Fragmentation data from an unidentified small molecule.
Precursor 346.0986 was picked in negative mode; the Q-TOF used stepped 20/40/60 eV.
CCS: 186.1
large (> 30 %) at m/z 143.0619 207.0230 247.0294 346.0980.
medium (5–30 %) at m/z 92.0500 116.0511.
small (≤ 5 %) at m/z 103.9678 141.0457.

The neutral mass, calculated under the [M-H]- assumption, is 346.0986 + 1.0073 = 347.1059 Da.
Even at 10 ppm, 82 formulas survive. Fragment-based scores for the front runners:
C15H23ClNO4P +1.6 ppm, 100%
C15H17N5O3S +1.9 ppm, 100%
C13H19FN3O5P +3.6 ppm, 100%
Tie-break: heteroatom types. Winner C15H17N5O3S (+1.9 ppm, RDBE 10); runner-up C15H23ClNO4P needs more element kinds.
Reading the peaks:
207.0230 C9H7N2O2S-, loss of C6H9N3O
143.0619 C9H7N2-, loss of C6H9N3O3S
141.0457 C9H5N2-, loss of C6H11N3O3S
Fragment-to-structure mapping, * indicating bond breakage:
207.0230 *S(=O)(=O)c1cnn(-c2ccccc2)c1
143.0619 *c1cnn(-c2ccccc2)c1
141.0457 *c1cnn(-c2ccccc2)c1
The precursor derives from N-(5-tert-butyl-1,2,4-oxadiazol-3-yl)-1-phenyl-1H-pyrazole-4-sulfonamide (C15H17N5O3S), SMILES CC(C)(C)c1nc(NS(=O)(=O)c2cnn(-c3ccccc3)c2)no1.
